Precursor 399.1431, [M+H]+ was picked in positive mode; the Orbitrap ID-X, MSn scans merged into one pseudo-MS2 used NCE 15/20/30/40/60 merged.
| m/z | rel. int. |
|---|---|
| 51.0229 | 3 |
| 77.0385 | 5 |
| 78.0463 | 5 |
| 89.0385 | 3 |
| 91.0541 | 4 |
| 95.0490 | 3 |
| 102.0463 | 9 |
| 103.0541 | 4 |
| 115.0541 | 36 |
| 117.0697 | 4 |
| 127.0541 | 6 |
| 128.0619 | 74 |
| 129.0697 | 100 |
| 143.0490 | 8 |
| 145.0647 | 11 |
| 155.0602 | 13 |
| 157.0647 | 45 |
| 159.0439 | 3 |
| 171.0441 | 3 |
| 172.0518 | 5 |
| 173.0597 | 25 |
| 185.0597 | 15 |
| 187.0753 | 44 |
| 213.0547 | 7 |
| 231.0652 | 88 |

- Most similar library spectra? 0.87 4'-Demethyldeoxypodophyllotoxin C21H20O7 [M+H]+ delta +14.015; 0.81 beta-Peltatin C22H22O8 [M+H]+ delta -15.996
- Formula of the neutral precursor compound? C22H22O7
- Hydrogen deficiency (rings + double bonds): 12
- Biosynthetic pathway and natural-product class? Shikimates and Phenylpropanoids / Lignans / Arylnaphthalene and aryltetralin lignans
- Compound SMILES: C1(c2cc(OC)c(OC)c(OC)c2)c2cc3c(cc2CC2COC(=O)C21)OCO3
- What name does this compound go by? Deoxypodophyllotoxin
- Taxonomic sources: Anthriscus sylvestris, Podophyllum peltatum, among others
